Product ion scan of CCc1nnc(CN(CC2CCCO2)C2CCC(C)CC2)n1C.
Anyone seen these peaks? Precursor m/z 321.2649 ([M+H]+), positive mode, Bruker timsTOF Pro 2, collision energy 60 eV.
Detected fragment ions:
Big peaks | 70.066 114.092 97.101 83.049 96.081
Mid-size peaks | 85.065 86.060 112.087
